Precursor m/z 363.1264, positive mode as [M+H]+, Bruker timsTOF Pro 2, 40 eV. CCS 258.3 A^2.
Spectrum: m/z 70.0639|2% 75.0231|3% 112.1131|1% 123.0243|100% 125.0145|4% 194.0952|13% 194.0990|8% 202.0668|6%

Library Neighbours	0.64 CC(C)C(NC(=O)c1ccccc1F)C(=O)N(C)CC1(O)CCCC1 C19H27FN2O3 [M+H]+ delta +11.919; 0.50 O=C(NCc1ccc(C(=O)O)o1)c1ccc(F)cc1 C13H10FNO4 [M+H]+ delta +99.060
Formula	C19H20ClFN2O2
Fragments	202.0668 C12H9FNO+, 194.0990 C11H13FNO+, 123.0243 C7H4FO+, 75.0231 C6H3+
Smiles	CC(C)C(NC(=O)c1ccccc1F)C(=O)NCc1cccc(Cl)c1
